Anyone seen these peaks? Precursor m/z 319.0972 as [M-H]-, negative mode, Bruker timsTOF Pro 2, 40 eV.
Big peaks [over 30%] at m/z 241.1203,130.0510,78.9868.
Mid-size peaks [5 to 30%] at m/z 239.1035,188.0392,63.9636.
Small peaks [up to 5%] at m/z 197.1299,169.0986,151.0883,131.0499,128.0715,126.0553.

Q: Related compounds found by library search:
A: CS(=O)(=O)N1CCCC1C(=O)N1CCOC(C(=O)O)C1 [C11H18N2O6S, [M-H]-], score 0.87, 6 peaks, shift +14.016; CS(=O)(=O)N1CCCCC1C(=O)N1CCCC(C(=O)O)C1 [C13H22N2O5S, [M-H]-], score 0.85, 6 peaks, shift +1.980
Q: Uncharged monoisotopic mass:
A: 320.1042
Q: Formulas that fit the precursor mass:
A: C18H18F2OS (-0.5 ppm), C8H16F4N6OS (+0.7 ppm), C12H20N2O6S (+0.8 ppm), C10H22FO8P (+2.6 ppm), C12H21Cl2F3N2 (+3.4 ppm); 71 CHNOPSFCl formulas within 10 ppm
Q: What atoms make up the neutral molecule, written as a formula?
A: C12H20N2O6S
Q: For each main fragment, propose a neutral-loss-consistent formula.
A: 241.1203 C11H17N2O4-, 239.1035 C11H15N2O4-, 188.0392 C7H10NO3S-, 130.0510 C5H8NO3-, 128.0715 C6H10NO2-, 126.0553 C6H8NO2-, 78.9868 CH3O2S-, 63.9636 O2S-
Q: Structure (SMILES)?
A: CS(=O)(=O)N1CCCCC1C(=O)N1CCOC(C(=O)O)C1
